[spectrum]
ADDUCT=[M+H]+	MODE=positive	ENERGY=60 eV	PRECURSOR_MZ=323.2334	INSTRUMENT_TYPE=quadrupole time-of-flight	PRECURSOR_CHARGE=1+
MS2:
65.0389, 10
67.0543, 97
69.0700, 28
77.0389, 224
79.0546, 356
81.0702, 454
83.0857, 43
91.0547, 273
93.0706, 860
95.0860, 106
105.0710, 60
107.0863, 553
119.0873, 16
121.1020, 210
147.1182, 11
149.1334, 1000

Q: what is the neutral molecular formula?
C18H30N2O3
Structure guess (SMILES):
CN(CC12CC3CC(CC(C3)C1)C2)C(=O)NCC1COCCO1
